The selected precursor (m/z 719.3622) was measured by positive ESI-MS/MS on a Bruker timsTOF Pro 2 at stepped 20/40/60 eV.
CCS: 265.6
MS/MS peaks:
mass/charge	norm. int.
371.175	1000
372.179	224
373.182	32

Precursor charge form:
[2M+Na]+
Give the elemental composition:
C19H25FN2O3
